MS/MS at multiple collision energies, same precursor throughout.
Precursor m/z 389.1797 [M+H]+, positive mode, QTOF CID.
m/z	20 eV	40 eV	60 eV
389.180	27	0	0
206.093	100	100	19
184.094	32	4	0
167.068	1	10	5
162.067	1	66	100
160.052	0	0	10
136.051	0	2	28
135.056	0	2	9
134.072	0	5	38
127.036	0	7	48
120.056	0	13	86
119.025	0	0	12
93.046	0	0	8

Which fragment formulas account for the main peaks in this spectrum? 206.093 C10H12N3O2+, 184.094 C10H12F2N+, 127.036 C7H5F2+
What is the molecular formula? C20H22F2N4O2
Identity: 3-[(2,4-difluorophenyl)methyl]-N-[2-(morpholin-4-yl)pyridin-3-yl]azetidine-1-carboxamide
Give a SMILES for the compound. O=C(Nc1cccnc1N1CCOCC1)N1CC(Cc2ccc(F)cc2F)C1
